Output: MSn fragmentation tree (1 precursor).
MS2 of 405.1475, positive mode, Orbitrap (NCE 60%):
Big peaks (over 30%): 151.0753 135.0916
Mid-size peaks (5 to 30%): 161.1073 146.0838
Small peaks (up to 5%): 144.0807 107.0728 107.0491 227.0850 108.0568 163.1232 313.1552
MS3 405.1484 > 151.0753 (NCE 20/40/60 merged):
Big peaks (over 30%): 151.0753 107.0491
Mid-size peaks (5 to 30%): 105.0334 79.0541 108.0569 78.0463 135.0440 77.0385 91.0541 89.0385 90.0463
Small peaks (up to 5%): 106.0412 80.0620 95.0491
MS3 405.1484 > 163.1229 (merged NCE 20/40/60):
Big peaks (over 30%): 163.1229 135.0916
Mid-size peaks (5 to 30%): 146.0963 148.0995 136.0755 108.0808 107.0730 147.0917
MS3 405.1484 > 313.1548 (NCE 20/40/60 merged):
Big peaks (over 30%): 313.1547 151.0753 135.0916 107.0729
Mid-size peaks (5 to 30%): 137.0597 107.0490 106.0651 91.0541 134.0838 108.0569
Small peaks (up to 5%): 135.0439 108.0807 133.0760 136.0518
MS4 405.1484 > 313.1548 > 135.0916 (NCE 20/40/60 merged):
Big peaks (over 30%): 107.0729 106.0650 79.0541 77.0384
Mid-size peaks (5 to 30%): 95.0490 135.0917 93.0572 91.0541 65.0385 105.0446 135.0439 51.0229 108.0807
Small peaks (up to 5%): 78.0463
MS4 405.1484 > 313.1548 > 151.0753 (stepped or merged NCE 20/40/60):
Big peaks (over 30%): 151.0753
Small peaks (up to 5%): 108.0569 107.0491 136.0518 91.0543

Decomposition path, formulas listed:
C20H25N2O5S+ -(C11H14N2O3S)-> C9H11O2+
C20H25N2O5S+ -(C10H10O5S)-> C10H15N2+
C20H25N2O5S+ -(C2H4O2S)-> C18H21N2O3+ -(C10H10O3)-> C8H11N2+
C20H25N2O5S+ -(C2H4O2S)-> C18H21N2O3+ -(C9H10N2O)-> C9H11O2+
Adduct: [M+H]+
Formula: C20H24N2O5S
Smiles: COc1ccc(CC(=O)Nc2cc(N3CCCS3(=O)=O)ccc2C)cc1OC
